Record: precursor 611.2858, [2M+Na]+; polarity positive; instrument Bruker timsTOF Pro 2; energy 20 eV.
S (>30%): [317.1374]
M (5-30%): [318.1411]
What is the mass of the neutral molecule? 294.1481
Provide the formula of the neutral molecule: C17H18N4O
Major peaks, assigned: 317.1374 C17H18N4NaO+
